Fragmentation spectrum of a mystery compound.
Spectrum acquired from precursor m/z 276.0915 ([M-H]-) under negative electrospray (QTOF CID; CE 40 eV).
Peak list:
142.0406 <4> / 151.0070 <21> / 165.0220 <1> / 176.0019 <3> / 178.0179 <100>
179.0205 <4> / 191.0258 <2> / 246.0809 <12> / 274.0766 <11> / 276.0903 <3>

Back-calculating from [M-H]-, 276.0915 + 1.0073 yields a neutral mass of 277.0988 Da.
Elemental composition C14H16ClN3O (+2.1 ppm, RDBE 8), picked from 27 formulas within 10 ppm.
MS2 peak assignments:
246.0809 C13H13ClN3-, loss of formaldehyde (CH2O)
178.0179 C8H5ClN3-, loss of C6H10O
176.0019 C8H3ClN3-, loss of C6H12O
142.0406 C8H4N3-, loss of C6H11ClO
Structural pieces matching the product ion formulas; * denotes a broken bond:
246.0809 *C1(CCNc2ncnc3cc(Cl)ccc23)CC1
178.0179 *Nc1ncnc2cc(Cl)ccc12
176.0019 *Nc1ncnc2cc(Cl)ccc12
142.0406 *Nc1ncnc2cc(*)ccc12
Everything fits OCC1(CCNc2ncnc3cc(Cl)ccc23)CC1, a C14H16ClN3O molecule.
